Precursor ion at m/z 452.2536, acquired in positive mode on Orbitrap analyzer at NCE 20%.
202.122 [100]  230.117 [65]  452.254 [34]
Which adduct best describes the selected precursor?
[M+H]+
Q: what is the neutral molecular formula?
C26H33N3O4
Top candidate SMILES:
CCC(C)C(C(=O)Nc1cccc(OCCN2CCOCC2)c1)N1Cc2ccccc2C1=O
